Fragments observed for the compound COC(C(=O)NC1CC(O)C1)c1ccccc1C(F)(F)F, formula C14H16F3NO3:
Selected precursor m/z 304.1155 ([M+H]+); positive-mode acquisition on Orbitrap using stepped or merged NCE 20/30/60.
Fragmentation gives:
**>30%** 244.0945 [C12H13F3NO+],154.0460,174.0529 [C8H7F3N+]
**5-30%** 272.0894 [C13H13F3NO2+],134.0397,86.0599 [C4H8NO+],284.1094 [C14H16F2NO3+],252.0831 [C13H12F2NO2+]
